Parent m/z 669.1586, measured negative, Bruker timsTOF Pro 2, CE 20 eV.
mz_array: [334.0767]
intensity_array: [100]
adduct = [2M-H]-
formula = C16H17NO5S
precursor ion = C32H33N2O10S2-
rdbe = 9
